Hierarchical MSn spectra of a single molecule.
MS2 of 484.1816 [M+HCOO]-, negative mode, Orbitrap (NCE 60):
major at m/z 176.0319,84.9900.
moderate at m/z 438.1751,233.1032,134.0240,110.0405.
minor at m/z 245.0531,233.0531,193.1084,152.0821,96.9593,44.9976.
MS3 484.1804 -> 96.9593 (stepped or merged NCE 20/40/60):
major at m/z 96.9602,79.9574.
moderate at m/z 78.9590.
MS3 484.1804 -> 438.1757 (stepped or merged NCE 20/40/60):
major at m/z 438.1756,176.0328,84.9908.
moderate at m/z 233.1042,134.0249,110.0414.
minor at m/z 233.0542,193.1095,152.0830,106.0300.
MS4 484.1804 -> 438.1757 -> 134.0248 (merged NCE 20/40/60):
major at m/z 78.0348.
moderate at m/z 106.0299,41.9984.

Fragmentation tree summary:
C21H25F3N5O5- -(CH2O2)-> C20H23F3N5O3- -(C13H19F3N4O)-> C7H4NO2-
Formula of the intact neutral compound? C20H24F3N5O3. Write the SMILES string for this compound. Cn1nc(C2CCN(CC(=O)Nc3ccc(OC(F)(F)F)cc3)CC2)n(C2CC2)c1=O.
